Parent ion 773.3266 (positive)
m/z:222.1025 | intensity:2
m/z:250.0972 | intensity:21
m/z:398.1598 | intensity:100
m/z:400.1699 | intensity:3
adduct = [2M+Na]+
formula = C21H21N5O2
precursor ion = C42H42N10NaO4+
fragments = 398.1598 C21H21N5NaO2+, 250.0972 C15H12N3O+
groups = amide, benzene ring, pyridine, pyrazole
smiles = Cc1cc(CN(C)C(=O)c2cc(-c3ccccc3)nc3c2c(C)nn3C)no1
instrument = Bruker timsTOF Pro 2
collision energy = 60 eV
ccs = 272.8
